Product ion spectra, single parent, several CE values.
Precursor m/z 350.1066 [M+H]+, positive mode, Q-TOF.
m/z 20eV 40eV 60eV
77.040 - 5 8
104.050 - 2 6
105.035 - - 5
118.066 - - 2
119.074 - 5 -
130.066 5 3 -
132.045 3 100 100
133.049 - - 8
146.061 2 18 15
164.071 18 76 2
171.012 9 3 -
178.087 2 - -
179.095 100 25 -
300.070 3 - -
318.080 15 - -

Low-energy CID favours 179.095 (C10H13NO2+), whereas high-energy CID favours 132.045 (C8H6NO+).
Q: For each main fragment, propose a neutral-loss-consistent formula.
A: 318.080 C16H16NO4S+, 179.095 C10H13NO2+, 164.071 C9H10NO2+, 146.061 C9H8NO+, 132.045 C8H6NO+
Q: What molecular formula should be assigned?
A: C17H19NO5S
Q: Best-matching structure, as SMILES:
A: CCN(c1ccccc1C(=O)OC)S(=O)(=O)c1ccccc1OC
Q: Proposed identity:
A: methyl 2-(N-ethyl-2-methoxybenzenesulfonamido)benzoate
